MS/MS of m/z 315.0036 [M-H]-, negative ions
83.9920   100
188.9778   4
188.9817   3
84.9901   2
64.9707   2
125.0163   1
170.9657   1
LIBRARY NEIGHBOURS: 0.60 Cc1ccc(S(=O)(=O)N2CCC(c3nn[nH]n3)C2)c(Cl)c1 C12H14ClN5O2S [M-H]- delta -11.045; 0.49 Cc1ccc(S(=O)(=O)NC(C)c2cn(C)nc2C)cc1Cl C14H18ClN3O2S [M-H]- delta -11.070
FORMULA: C12H13ClN2O2S2
SMILES: Cc1ccc(Cl)cc1S(=O)(=O)NC(C)c1nccs1
INSTRUMENT: Bruker timsTOF Pro 2
COLLISION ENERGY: 40 eV
CCS: 164.8
